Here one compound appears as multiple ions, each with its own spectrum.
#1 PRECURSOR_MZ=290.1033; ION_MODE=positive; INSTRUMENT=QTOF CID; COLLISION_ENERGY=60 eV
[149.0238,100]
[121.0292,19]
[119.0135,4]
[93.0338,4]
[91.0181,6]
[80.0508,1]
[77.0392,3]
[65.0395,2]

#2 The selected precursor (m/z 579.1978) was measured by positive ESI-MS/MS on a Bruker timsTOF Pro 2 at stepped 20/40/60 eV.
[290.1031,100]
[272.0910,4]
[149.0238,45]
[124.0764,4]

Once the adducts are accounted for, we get 289.0960 from 290.1033 as [M+H]+; 289.0953 from 579.1978 as [2M+H]+.
{"formula": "C15H15NO5", "fragments": "from the [M+H]+ precursor, 149.0238 C8H5O3+; 121.0292 C7H5O2+; 119.0135 C7H3O2+; 93.0338 C6H5O+; 91.0181 C6H3O+", "smiles": "O=C(O)C1CC2CCC1N2C(=O)c1cccc2c1OCO2", "name": "7-(1,3-dioxaindane-4-carbonyl)-7-azabicyclo[2.2.1]heptane-2-carboxylic acid"}
